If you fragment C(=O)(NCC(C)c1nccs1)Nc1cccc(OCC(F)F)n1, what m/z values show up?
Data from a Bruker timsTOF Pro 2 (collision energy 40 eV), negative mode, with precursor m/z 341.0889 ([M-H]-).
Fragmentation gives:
| m/z | rel. int. |
|---|---|
| 173.053 | 37 |
| 153.047 | 16 |
| 133.041 | 100 |
| 131.020 | 2 |
| 109.040 | 2 |
| 92.014 | 44 |
